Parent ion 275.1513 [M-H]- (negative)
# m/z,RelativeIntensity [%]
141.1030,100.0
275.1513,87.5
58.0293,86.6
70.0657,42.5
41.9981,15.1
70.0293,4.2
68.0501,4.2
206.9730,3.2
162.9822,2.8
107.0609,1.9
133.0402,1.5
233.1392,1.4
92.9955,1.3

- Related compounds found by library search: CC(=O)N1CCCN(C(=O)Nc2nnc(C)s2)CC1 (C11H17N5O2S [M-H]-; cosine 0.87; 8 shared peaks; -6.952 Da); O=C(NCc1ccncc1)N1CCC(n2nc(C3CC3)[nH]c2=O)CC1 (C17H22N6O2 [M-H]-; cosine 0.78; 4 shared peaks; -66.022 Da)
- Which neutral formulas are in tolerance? C14H20N4O2 (-0.2 ppm), C9H21ClN8 (+2.9 ppm), C9H20F4N4O (+4.5 ppm), C13H24O6 (+4.7 ppm); 6 CHNOPSFCl formulas within 5 ppm
- Formula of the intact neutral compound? C14H20N4O2
- For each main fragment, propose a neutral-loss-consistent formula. 141.1030 C7H13N2O-; 70.0657 C4H8N-; 58.0293 C2H4NO-
- Lost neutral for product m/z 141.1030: C7H6N2O
- Which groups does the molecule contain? amide, urea, pyridine
- SMILES: C1CCN(C(=O)Nc2ccncc2C)CCN1C(C)=O
- MS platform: Orbitrap ID-X
- Energy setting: stepped or merged NCE 20/30/60
